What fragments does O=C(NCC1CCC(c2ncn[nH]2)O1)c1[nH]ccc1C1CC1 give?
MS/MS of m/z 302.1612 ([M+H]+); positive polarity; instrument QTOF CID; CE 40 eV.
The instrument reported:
152.082 999
169.109 898
134.072 532
106.065 522
108.056 221
151.098 188
124.087 92
110.072 80
122.072 78
79.055 77
96.056 68
Ion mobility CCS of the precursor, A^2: 172.1
